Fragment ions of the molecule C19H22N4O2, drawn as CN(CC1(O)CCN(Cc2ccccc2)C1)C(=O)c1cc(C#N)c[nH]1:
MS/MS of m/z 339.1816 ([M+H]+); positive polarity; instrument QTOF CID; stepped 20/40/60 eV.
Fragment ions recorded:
+ [≤ 5 %]: m/z 84.082 [C5H10N+]
++ [5–30 %]: m/z 160.113 [C11H14N+]
+++ [> 30 %]: m/z 91.055 [C7H7+] 172.113 [C12H14N+] 221.165 [C13H21N2O+] 339.182 [C19H23N4O2+]
Ion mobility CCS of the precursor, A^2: 190.5
